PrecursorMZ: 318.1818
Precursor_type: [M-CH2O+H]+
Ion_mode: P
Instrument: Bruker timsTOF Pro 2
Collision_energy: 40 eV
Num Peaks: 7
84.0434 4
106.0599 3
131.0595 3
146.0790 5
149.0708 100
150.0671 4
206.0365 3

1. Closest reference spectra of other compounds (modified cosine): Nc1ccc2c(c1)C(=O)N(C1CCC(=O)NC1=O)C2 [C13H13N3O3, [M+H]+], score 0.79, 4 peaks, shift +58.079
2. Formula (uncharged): C18H25N3O4
3. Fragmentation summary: 150.0671 C7H8N3O+, 149.0708 C8H9N2O+, 84.0434 C4H6NO+
4. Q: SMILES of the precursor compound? C1CC(C2CCC(C(=O)O)O2)CCN1C(=O)c1cc(C2CC2)n(C)n1
